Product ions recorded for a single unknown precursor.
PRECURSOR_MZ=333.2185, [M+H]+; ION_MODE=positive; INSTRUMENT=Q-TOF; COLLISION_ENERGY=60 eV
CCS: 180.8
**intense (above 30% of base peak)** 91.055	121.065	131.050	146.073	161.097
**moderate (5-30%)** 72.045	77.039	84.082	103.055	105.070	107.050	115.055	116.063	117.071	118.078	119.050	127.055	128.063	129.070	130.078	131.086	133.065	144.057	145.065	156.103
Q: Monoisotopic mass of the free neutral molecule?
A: 332.2100
Q: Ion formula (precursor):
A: C19H29N2O3+
Q: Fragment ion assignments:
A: 161.097 C11H13O+; 146.073 C10H10O+; 131.050 C9H7O+; 121.065 C8H9O+; 91.055 C7H7+
Q: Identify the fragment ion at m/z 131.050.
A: C9H7O+
Q: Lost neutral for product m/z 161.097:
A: C8H16N2O2
Q: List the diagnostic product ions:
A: 91.055 = benzyl/tropylium
Q: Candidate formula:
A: C19H28N2O3
Q: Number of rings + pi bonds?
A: 7
Q: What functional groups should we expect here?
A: amide, methoxy, secondary amine, benzene ring
Q: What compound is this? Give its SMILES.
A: COc1cccc2c1CCCC2NCC1CCC(C(=O)N(C)C)O1
